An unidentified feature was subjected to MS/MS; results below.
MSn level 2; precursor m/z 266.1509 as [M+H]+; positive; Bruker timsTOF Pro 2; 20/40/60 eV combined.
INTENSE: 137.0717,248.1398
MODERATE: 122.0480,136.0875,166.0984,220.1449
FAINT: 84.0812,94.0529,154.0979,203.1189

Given [M+H]+, one obtains M = 266.1509 - 1.0073 = 265.1436 Da.
Within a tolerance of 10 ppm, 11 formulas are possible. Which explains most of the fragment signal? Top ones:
C11H24NO4P -2.5 ppm, 90%
C12H24ClNO3 -3.2 ppm, 34%
C13H19N3O3 +3.7 ppm, 100%
C7H20N7O2P +7.6 ppm, 42%
The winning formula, C13H19N3O3, shows a +3.7 ppm deviation and RDBE 6.
Diagnostic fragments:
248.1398 C13H18N3O2+, loss of water (H2O)
220.1449 C12H18N3O+, loss of formic acid (or H2O + CO) (CH2O2)
166.0984 C8H12N3O+, loss of C5H8O2
137.0717 C7H9N2O+, loss of C6H11NO2
136.0875 C7H10N3+, loss of C6H10O3
122.0480 C6H6N2O+, loss of C7H14NO2
94.0529 C5H6N2+, loss of C8H14NO3
84.0812 C5H10N+, loss of C8H10N2O3
Record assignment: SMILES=CC(C)c1cc(C(=O)NCC2(C(=O)O)CCC2)n[nH]1; formula=C13H19N3O3
